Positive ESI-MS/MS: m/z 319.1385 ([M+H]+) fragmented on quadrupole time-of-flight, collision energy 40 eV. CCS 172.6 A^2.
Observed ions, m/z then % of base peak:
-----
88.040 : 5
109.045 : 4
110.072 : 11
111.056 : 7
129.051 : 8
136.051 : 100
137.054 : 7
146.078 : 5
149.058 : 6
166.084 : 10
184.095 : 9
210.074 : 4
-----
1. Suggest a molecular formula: C13H17F3N4O2
2. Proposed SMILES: Cc1nccc(NC(=O)N2CCCC(O)(C(F)(F)F)CC2)n1
3. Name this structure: 4-hydroxy-N-(2-methylpyrimidin-4-yl)-4-(trifluoromethyl)azepane-1-carboxamide
